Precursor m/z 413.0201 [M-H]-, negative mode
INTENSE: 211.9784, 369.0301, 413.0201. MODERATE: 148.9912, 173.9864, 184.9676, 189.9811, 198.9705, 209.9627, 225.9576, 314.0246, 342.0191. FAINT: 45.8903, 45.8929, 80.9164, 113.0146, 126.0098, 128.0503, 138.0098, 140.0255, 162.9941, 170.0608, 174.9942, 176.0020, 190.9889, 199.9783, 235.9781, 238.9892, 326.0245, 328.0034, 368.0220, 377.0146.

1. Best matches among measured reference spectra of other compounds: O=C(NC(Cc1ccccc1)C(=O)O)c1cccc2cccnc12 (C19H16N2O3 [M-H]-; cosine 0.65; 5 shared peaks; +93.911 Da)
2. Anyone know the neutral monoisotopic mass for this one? 414.0286
3. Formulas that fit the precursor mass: C15H16Cl2F3N2O2P (-1.2 ppm), C19H12Cl2N4O3 (-3.1 ppm), C10H12F6N4O3S2 (+4.5 ppm), C18H4ClFN10 (-4.6 ppm), C12H12Cl2N10OS (-4.7 ppm); 152 CHNOPSFCl formulas within 5 ppm
4. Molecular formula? C19H12Cl2N4O3
5. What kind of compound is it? Benzofuranones
6. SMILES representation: Cc1[nH]n(-c2nc3c(Cl)c(Cl)ccc3[nH]2)c(=O)c1C1OC(=O)c2ccccc21
7. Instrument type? Orbitrap ID-X, MSn scans merged into one pseudo-MS2
8. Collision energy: stepped or merged NCE 20/30/40/60
